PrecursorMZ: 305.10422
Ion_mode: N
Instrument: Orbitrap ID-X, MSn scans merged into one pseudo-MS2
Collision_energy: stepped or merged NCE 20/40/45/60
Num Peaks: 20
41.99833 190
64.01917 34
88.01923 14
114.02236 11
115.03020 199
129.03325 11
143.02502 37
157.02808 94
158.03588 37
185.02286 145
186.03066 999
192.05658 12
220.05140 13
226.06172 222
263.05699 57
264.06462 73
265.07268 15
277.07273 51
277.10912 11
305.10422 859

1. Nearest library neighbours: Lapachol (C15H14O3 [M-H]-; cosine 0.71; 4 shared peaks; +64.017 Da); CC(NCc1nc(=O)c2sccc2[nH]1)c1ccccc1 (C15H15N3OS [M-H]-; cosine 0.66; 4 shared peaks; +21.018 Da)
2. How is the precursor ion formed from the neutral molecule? [M-H]-
3. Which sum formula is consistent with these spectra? C17H14N4O2
4. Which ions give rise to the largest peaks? 226.06172 C12H8N3O2-, 186.03066 C9H4N3O2-, 185.02286 C9H3N3O2-, 115.03020 C7H3N2-, 41.99833 CNO-
5. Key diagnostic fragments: 41.99833 = cyanate
6. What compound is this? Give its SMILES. O=C(Nc1ccc2ncn(C3CC3)c(=O)c2c1)c1cccnc1
